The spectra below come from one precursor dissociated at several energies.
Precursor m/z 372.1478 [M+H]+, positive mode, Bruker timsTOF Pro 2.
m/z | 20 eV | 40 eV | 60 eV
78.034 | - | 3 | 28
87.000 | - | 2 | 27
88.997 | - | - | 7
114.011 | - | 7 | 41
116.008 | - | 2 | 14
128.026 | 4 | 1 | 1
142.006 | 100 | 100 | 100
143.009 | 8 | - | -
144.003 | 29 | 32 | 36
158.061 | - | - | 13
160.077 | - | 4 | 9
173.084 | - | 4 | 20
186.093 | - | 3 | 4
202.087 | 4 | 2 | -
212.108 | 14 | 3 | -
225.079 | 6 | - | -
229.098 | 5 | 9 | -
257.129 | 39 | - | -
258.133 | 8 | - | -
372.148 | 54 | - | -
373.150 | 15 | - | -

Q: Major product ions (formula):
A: 212.108 C14H14NO+; 173.084 C8H14ClN2+; 158.061 C10H8NO+; 142.006 C6H5ClNO+; 114.011 C5H5ClN+; 78.034 C5H4N+
Q: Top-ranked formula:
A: C20H22ClN3O2
Q: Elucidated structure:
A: COc1ccc2[nH]cc(C3CCN(C(=O)c4cc(Cl)cn4C)CC3)c2c1
